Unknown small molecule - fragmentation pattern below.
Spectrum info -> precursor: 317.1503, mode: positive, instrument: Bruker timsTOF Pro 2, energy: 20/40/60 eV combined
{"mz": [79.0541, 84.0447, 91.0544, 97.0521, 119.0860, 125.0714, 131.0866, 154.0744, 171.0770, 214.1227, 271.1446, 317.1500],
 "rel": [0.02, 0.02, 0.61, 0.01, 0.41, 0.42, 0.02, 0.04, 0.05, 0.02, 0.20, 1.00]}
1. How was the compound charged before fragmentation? [M+H]+
2. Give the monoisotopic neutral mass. 316.1423
3. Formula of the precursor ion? C17H21N2O4+
4. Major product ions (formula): 271.1446 C16H19N2O2+, 171.0770 C7H11N2O3+, 154.0744 C7H10N2O2+, 125.0714 C6H9N2O+, 119.0860 C9H11+
5. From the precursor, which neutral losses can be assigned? CH2O2 (formic acid (or H2O + CO)) to 271.1446
6. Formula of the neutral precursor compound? C17H20N2O4
7. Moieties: ester, benzene ring, pyrimidine
8. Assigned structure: n1(C)c(COC(=O)C(C)(C)c2ccccc2)cc(=O)n(C)c1=O
9. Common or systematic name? (1,3-dimethyl-2,6-dioxo-1,2,3,6-tetrahydropyrimidin-4-yl)methyl 2-methyl-2-phenylpropanoate
